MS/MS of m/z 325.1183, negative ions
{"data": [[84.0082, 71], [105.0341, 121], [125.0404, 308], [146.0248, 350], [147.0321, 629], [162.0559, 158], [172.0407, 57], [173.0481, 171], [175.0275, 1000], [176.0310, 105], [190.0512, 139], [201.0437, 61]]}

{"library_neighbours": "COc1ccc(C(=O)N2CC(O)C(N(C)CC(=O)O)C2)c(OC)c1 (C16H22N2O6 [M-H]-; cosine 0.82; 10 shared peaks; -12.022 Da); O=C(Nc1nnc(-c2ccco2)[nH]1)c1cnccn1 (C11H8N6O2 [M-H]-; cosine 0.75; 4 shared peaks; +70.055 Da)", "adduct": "[M-H]-", "formula": "C15H19FN2O5", "fragments": "175.0275 C9H5NO3-; 146.0248 C8H4NO2-; 125.0404 C7H6FO-", "smiles": "COc1ccc(C(=O)N2CC(O)C(N(C)CC(=O)O)C2)c(F)c1", "instrument": "Bruker timsTOF Pro 2", "collision_energy": "40 eV", "ccs": "183.9"}
